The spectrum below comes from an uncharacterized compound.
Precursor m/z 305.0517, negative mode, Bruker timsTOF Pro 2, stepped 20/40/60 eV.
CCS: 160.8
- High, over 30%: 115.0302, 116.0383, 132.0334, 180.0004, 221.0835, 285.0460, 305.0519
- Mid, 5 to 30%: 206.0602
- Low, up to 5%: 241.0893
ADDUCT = [M-H]-
FORMULA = C13H11FN4O2S
GROUPS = sulfonamide; pyridine; aryl fluoride
SMILES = CN(c1ncccc1F)S(=O)(=O)c1c[nH]c2ncccc12
